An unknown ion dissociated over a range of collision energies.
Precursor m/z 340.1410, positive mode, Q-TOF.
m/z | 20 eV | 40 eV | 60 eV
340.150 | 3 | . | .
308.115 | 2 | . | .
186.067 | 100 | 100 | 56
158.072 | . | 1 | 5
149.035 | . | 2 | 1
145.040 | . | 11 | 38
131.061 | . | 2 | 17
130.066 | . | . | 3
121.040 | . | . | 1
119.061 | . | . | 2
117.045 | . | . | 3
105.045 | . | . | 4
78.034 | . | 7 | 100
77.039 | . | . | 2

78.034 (C5H4N+) becomes the base peak at high energy, while 186.067 (C10H8N3O+) holds that role at low energy.
Which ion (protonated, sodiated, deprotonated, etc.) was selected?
[M+H]+
Major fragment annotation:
186.067 C10H8N3O+, 145.040 C8H5N2O+, 78.034 C5H4N+
Candidate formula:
C17H17N5O3
Structure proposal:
COC(=O)c1[nH]c(C)cc1NC(=O)c1cnn(-c2ccccn2)c1C
Chemical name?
methyl 5-methyl-3-[5-methyl-1-(pyridin-2-yl)-1H-pyrazole-4-amido]-1H-pyrrole-2-carboxylate
